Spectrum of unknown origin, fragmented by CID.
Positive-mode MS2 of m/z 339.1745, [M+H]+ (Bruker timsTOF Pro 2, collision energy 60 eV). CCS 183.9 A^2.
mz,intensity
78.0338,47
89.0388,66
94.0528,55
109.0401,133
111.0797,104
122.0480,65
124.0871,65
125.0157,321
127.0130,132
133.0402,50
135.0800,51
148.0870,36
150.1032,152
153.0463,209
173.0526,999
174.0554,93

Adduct [M+H]+ -> M = 339.1745 - 1.0073 = 338.1672 Da
At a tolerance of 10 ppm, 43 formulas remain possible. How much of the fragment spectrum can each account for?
C17H24ClFN4 -0.4 ppm, 91%
C15H20F2N6O +1.6 ppm, 95%
C13H25F2N4O2P -3.2 ppm, 90%
C18H27O4P +7.5 ppm, 89%
Given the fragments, C15H20F2N6O is the most plausible formula (+1.6 ppm; RDBE 8).
Fragment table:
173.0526 C7H7F2N2O+, loss of C8H14N4
153.0463 C7H6FN2O+, loss of C8H15FN4
133.0402 C7H5N2O+, loss of C8H16F2N4
124.0871 C6H10N3+, loss of C9H11F2N3O
109.0401 C5H5N2O+, loss of C10H16F2N4
These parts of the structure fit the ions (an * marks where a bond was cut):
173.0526 *C(=O)c1cn(CC(F)F)nc1C
109.0401 *C(=O)c1cn(*)nc1C
Compound: CCc1nc2n(n1)CC(NC(=O)c1cn(CC(F)F)nc1C)CC2; Formula: C15H20F2N6O
